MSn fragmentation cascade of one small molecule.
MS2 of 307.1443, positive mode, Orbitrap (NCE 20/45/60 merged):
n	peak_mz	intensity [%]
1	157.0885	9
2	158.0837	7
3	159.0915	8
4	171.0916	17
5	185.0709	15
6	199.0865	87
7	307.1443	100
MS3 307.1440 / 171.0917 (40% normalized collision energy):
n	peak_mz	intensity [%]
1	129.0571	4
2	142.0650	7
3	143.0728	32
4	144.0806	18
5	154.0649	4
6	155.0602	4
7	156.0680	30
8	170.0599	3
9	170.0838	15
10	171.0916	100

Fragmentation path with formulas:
C19H19N2O2+, minus C8H8O2 gives C11H11N2+
Adduct: [M+H]+
Formula: C19H18N2O2
Smiles: c1cc2c(NC(=O)COc3cccc(C)c3)cccc2nc1C
